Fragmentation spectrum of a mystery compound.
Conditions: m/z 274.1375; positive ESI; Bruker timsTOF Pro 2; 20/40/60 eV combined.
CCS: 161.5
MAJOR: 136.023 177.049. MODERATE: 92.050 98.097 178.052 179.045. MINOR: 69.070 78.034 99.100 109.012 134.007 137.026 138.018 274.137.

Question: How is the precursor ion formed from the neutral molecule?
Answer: [M+H]+
Question: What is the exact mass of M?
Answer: 273.1300
Question: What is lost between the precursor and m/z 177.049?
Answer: C6H11N
Question: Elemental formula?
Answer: C15H19N3S
Question: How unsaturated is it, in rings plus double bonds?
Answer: 8
Question: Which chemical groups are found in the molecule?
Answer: secondary amine, pyridine, thiazole
Question: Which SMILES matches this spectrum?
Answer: c1ccc(-c2csc(CCNC3CCCC3)n2)nc1
